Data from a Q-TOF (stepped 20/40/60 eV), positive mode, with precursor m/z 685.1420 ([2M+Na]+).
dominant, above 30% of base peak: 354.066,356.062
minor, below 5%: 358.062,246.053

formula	C13H18ClN3O3S
